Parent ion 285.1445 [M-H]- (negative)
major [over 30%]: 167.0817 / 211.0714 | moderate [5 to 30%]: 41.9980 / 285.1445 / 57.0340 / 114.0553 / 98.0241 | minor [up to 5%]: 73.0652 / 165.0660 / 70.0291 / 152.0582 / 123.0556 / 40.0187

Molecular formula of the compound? C13H22N2O5
Deduce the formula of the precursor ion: C13H21N2O5-
Name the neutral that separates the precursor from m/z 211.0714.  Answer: C4H10O
Detected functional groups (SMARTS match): carboxylic acid; amide; carbamate; pyrrolidine
SMILES: CC(NC(=O)OC(C)(C)C)C(=O)N1CCCC1C(=O)O
Common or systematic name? Boc-ala-pro-oh
Instrument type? Orbitrap ID-X
Collision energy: stepped or merged NCE 20/30/60
